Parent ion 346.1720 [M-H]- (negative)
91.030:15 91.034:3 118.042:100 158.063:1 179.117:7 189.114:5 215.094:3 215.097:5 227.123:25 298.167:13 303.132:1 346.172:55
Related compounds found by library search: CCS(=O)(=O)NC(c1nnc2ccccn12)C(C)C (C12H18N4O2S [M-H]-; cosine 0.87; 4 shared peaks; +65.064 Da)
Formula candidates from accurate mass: C11H27F2N5O3S (-2.9 ppm), C17H25N5OS (+3.7 ppm), C21H27ClFN (-6.7 ppm), C10H26FN5O7 (-6.8 ppm), C14H21N9O2 (-7.3 ppm); 34 CHNOPSFCl formulas within 10 ppm
What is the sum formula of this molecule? C17H25N5OS
Note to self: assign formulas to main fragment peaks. 298.167 C16H20N5O-; 227.123 C11H19N2OS-; 189.114 C10H13N4-; 118.042 C6H4N3-
SMILES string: CC(C)C(NC(=O)NC1CCC(SC)C1)c1nnc2ccccn12
MS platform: Bruker timsTOF Pro 2
Collision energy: 20/40/60 eV combined
Collision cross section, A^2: 187.0
